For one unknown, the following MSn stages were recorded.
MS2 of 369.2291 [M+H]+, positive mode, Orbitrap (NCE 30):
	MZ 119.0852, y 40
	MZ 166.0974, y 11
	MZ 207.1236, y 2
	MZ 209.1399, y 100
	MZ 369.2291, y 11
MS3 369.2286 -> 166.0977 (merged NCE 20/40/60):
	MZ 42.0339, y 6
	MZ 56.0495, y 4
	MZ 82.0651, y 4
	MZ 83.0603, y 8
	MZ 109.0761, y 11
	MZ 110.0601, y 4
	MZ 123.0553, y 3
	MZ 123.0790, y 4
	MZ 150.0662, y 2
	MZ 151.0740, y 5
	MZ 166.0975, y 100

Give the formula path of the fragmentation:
C21H29N4O2+ -(C13H17NO)-> C8H12N3O+
1. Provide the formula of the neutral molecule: C21H28N4O2
2. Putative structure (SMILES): COc1cc(C)nc(N2CCN(C(=O)CC(C)(C)c3ccccc3)CC2)n1
